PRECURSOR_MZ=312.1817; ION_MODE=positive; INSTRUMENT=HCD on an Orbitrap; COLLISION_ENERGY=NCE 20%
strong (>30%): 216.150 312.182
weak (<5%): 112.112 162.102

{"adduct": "[M+H]+", "neutral_mass": "311.1746", "candidate_formulas": "C17H21N5O (-0.6 ppm), C17H29NS2 (+0.9 ppm), C9H25N7O3S (+1.5 ppm), C9H23ClFN9 (-1.5 ppm), C14H30FNOS2 (-2.8 ppm); 10 CHNOPSFCl formulas within 5 ppm", "formula": "C17H21N5O", "smiles": "c1cnc(OCC2CCCN(c3ccnc(C4CC4)n3)C2)nc1"}
